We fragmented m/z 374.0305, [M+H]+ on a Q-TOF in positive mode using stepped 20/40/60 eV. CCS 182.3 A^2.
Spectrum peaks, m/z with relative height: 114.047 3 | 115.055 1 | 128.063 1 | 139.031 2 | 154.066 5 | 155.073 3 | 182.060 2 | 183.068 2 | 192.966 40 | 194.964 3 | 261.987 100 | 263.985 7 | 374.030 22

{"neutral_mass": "373.0226", "formula": "C17H13BrFN3O", "groups": "amide, benzene ring, pyridine, aryl fluoride, aryl bromide", "smiles": "n1ccc(NC(=O)c2ccc(-c3ccccc3Br)n2C)c(F)c1"}
